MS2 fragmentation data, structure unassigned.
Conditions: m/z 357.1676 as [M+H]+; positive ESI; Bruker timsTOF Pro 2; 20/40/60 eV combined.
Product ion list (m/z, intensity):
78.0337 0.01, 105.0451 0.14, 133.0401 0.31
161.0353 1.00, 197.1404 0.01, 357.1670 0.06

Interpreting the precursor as [M+H]+ gives M = 357.1676 - 1.0073, i.e. 356.1603 Da.
Mass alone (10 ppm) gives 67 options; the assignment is C17H20N6O3, error +1.8 ppm, RDBE 11.
Product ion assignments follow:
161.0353 C8H5N2O2+, loss of C9H16N4O
133.0401 C7H5N2O+, loss of C10H16N4O2
105.0451 C6H5N2+, loss of C11H16N4O3
This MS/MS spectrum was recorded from CN(C)c1noc(C2CCN(C(=O)c3ccc4[nH]c(=O)[nH]c4c3)CC2)n1, which has the formula C17H20N6O3.
